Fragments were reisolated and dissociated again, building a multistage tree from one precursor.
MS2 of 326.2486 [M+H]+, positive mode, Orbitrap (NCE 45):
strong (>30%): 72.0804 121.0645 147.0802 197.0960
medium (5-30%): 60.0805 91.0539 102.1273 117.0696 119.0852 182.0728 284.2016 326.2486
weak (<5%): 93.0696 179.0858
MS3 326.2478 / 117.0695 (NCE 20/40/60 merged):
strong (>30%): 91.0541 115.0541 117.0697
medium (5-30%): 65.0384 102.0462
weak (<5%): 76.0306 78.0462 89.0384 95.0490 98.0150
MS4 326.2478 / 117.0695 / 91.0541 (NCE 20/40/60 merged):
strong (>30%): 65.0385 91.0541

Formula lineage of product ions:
C22H32NO+, minus C13H23NO gives C9H9+, minus C2H2 gives C7H7+
{"formula": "C22H31NO", "class": "Benzenoids > Benzene and substituted derivatives > Diphenylmethanes", "smiles": "Cc1ccc(O)c(C(CCN(C(C)C)C(C)C)c2ccccc2)c1", "name": "tolterodine"}
